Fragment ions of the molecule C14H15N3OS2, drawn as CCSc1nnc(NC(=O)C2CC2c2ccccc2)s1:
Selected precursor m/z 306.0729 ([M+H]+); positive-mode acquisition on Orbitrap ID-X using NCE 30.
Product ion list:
117.0699 12 C9H9+
133.9842 4 C2H4N3S2+
145.0648 44 C10H9O+
155.0604 6
162.0155 100 C4H8N3S2+
306.0735 10 C14H16N3OS2+
